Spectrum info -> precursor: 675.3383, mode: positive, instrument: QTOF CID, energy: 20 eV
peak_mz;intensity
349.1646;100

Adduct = [2M+Na]+
Formula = C18H22N4O2
Fragments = 349.1646 C18H22N4NaO2+
